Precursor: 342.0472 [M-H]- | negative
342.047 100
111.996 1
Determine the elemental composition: C17H14ClN3OS
Ring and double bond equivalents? 12
In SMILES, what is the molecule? Cc1ccc(-c2csc(NC(=O)c3cccnc3Cl)n2)c(C)c1
MS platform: Orbitrap ID-X
Which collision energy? NCE 20%
